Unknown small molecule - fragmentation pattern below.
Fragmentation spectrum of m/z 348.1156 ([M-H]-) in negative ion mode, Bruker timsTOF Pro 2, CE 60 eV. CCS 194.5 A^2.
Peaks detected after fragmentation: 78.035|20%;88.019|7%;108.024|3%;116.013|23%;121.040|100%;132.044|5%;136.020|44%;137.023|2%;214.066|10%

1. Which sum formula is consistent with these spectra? C20H16FN3O2
2. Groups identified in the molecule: amide, benzene ring, pyridine, aryl fluoride
3. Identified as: N-({4-[(4-fluorophenyl)carbamoyl]phenyl}methyl)pyridine-4-carboxamide
4. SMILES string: O=C(NCc1ccc(C(=O)Nc2ccc(F)cc2)cc1)c1ccncc1
